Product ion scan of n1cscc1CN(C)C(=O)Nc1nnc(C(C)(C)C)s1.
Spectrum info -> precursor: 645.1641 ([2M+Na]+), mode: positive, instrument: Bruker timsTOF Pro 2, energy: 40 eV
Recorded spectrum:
151.0306 100
153.0258 3
206.0367 23
